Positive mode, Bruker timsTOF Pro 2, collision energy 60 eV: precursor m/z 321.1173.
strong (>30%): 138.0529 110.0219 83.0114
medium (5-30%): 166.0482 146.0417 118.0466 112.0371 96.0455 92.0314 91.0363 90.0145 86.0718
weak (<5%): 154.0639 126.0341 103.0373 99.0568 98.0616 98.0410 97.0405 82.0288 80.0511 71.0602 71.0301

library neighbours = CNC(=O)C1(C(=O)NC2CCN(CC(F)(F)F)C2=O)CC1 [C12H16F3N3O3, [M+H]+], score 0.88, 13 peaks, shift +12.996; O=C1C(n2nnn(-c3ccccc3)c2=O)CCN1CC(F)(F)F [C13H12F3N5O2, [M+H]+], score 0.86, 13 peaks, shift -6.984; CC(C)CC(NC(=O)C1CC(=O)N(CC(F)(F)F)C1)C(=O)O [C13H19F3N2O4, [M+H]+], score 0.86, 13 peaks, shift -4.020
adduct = [M+H]+
neutral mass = 320.1096
candidate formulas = C19H22Cl2 (+0.5 ppm), C12H15F3N4O3 (+1.2 ppm), C10H17F5N4S (+1.9 ppm), C12H24ClF2O3P (-6.1 ppm), C11H17FN4O6 (-10.0 ppm); 59 CHNOPSFCl formulas within 10 ppm
formula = C12H15F3N4O3
smiles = Cc1nc(CN(C)C(=O)C2CC(=O)N(CC(F)(F)F)C2)no1
